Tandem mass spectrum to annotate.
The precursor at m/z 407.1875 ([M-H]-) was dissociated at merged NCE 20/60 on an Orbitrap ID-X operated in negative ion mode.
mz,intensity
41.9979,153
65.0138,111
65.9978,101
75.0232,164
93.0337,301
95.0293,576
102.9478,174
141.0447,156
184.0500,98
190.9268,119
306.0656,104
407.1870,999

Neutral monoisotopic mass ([M-H]-): 407.1875 + 1.0073 = 408.1948 Da
51 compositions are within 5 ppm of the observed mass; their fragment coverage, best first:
C23H25FN4O2 -3.4 ppm, 86%
C16H22F2N10O +0.4 ppm, 81%
C13H23F3N10O2 -2.4 ppm, 78%
C23H25FN4O2 is favoured by the fragmentation data (-3.4 ppm; RDBE 13).
Here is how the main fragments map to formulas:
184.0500 C10H6N3O-, loss of C13H18FNO
141.0447 C9H5N2-, loss of C14H19FN2O2
95.0293 C6H4F-, loss of C17H20N4O2
93.0337 C6H5O-, loss of C17H19FN4O
75.0232 C6H3-, loss of C17H21FN4O2
41.9979 CNO-, loss of C22H24FN3O; cyanate
Pieces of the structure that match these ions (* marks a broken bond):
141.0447 *c1cnn(-c2ccccc2)c1*
95.0293 *c1cccc(F)c1
75.0232 *c1ccccc1
The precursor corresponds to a C23H25FN4O2 species with structure CCCN(CCC)C(=O)c1cnn(-c2ccccc2)c1NC(=O)c1cccc(F)c1.
